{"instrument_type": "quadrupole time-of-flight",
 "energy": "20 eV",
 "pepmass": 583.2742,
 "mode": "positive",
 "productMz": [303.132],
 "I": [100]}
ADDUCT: [2M+Na]+
FORMULA: C14H20N2O4
